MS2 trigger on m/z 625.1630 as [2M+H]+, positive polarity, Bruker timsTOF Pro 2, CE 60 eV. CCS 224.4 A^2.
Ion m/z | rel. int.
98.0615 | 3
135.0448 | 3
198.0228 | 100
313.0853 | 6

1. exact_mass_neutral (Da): 312.0780
2. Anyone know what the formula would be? C13H16N2O5S
3. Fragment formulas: 313.0853 C13H17N2O5S+, 198.0228 C8H8NO3S+, 98.0615 C5H8NO+
4. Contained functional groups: carboxylic acid, amide, sulfonamide, benzene ring, pyrrolidine
5. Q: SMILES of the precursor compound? Cc1cc(C(=O)N2CCC(C(=O)O)C2)ccc1S(N)(=O)=O
